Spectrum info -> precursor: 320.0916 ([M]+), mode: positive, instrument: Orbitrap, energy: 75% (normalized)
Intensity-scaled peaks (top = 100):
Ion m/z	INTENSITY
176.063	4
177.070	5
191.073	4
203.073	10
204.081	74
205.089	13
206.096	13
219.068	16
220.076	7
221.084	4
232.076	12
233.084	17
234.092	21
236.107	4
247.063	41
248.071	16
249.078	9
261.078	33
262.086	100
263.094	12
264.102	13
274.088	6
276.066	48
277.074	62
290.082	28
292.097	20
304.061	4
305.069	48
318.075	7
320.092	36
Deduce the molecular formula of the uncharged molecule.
C19H14NO4+
Biosynthetic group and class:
Alkaloids > Tyrosine alkaloids
Which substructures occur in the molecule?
benzene ring, pyridine
Annotation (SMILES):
c1c2c(cc3c1OCO3)-c1cc3cc4c(cc3c[n+]1CC2)OCO4
What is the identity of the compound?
Pseudocoptisine
What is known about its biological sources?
Thalictrum przewalskii
